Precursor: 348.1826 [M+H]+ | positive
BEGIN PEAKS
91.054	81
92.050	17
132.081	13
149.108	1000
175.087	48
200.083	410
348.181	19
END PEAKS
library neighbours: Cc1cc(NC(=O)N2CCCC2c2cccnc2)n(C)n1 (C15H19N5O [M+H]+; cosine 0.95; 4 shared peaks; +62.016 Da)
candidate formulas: C20H21N5O (+2.1 ppm), C18H26N3O2P (-2.7 ppm), C15H27FN3O3P (-6.0 ppm); 40 CHNOPSFCl formulas within 10 ppm
formula: C20H21N5O
fragments: 200.083 C11H10N3O+; 149.108 C9H13N2+; 91.054 C7H7+
groups: urea; benzene ring; pyridine; pyrazole
smiles: O=C(Nc1ccn(Cc2ccccc2)n1)N(Cc1ccccn1)C1CC1
instrument: Bruker timsTOF Pro 2
collision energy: 20 eV
ccs: 186.4
